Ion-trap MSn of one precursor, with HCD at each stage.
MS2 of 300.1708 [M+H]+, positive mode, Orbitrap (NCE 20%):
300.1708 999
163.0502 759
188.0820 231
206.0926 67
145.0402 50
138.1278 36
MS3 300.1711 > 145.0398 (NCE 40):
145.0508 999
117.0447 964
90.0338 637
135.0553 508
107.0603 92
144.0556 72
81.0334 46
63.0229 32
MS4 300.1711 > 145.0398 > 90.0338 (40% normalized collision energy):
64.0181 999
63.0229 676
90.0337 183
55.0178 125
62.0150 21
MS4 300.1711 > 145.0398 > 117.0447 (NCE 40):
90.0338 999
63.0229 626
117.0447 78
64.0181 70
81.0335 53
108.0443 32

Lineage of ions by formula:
C17H22N3O2+ -(C9H17NO)-> C8H5N2O+ -(C2HNO)-> C6H4N+
C17H22N3O2+ -(C9H17NO)-> C8H5N2O+ -(CO)-> C7H5N2+
Best-fit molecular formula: C17H21N3O2
Structure, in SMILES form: O=C(c1cccc2[nH]cnc12)N1CCOCC2(CCCC2)C1
